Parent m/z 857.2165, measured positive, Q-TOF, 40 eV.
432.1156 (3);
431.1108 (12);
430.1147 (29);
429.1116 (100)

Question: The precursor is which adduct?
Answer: [2M+H]+
Question: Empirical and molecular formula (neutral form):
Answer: C21H20N2O6S
Question: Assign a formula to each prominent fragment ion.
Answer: 429.1116 C21H21N2O6S+
